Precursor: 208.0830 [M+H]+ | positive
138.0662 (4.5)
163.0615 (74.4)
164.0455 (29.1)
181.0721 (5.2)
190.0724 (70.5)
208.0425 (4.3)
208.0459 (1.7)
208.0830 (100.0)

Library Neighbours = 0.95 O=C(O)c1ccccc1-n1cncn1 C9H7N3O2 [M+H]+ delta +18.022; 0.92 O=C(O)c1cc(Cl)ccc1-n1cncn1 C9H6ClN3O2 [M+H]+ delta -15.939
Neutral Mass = 207.0756
Candidate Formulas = C8H9N5O2 (+0.5 ppm), C8H17NOS2 (+2.7 ppm)
Formula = C8H9N5O2
Groups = carboxylic acid; pyrazole
Smiles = O=C(O)c1c(C)nn(C)c1-n1cncn1
Instrument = Orbitrap ID-X
Collision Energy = NCE 20
